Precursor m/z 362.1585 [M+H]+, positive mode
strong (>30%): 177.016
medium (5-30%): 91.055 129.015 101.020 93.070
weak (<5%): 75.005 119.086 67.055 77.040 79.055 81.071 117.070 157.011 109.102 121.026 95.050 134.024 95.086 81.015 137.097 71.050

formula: C17H22F3NO4
groups: ester, amide, methoxy, furan, trifluoromethyl
smiles: COC(=O)C(CNC(=O)c1c(C(F)(F)F)coc1C)CC1CCCC1
instrument: Bruker timsTOF Pro 2
collision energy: 60 eV
ccs: 178.9
